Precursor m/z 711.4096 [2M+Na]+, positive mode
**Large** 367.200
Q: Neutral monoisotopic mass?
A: 344.2100
Q: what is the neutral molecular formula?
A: C20H28N2O3
Q: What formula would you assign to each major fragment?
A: 367.200 C20H28N2NaO3+
Q: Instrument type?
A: Bruker timsTOF Pro 2
Q: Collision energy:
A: 60 eV
Q: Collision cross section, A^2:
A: 264.4
